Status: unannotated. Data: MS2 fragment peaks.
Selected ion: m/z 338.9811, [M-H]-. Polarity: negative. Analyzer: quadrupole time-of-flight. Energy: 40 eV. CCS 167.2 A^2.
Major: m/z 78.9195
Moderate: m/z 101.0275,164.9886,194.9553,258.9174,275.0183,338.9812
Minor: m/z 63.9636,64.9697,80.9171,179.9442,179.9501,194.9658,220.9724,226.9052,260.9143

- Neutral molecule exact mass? 339.9881
- Which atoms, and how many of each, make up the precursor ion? C13H12BrN2O2S-
- What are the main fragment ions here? 164.9886 C7H3NO2S-; 101.0275 C7H3N-; 78.9195 Br-
- What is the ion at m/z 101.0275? C7H3N-
- Which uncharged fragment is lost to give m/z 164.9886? C6H9BrN
- Structurally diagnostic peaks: 78.9195 = bromide
- Give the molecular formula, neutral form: C13H13BrN2O2S
- How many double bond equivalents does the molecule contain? 8
- Substructure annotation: nitrile; sulfonamide; benzene ring; aryl bromide
- Proposed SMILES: N#Cc1cc(Br)cc(S(=O)(=O)NC2CC3CC3C2)c1
